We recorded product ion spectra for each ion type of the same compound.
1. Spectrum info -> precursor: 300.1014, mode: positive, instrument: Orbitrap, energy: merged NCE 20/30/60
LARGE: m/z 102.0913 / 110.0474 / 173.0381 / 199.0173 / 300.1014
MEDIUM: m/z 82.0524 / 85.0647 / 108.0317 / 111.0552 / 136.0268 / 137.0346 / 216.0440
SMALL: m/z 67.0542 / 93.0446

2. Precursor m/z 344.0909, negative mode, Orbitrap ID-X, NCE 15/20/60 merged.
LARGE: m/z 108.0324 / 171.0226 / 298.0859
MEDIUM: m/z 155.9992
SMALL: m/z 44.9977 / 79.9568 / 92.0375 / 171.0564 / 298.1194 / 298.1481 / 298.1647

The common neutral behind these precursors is 299.0941 from 300.1014 as [M+H]+, 299.0927 from 344.0909 as [M+HCOO]-.
1. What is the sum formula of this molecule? C12H17N3O4S
2. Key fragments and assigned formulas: from the [M+HCOO]- precursor, 298.0859 C12H16N3O4S-; 171.0226 C6H7N2O2S-; 155.9992 C5H4N2O2S-; 108.0324 C5H4N2O-; 92.0375 C5H4N2-
3. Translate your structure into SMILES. CS(=O)(=O)c1ccc(NC(=O)NC2CCOCC2)cn1
